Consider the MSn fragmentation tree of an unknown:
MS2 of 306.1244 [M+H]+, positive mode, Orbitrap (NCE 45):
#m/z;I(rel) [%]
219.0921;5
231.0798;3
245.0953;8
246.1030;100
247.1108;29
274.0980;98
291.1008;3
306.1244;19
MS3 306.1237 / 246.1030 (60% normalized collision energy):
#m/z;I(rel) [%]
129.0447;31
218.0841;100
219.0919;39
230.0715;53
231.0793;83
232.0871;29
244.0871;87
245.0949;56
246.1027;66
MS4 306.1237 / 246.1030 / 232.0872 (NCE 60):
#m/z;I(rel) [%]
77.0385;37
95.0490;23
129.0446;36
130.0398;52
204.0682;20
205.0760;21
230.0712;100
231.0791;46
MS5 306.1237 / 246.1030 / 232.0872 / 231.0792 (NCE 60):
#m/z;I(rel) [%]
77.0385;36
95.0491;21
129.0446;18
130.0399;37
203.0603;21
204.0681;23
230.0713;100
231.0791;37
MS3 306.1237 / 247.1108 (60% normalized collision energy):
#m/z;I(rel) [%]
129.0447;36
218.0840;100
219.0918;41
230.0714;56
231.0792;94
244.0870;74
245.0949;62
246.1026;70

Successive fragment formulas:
C18H16N3O2+, minus C2H4O2 gives C16H12N3+, minus CH2 gives C15H10N3+, minus H gives C15H9N3+
Question: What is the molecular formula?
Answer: C18H15N3O2
Question: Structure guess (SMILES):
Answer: COC(=O)c1c(-c2ccccc2)nc2n(C)c3ccccc3n12
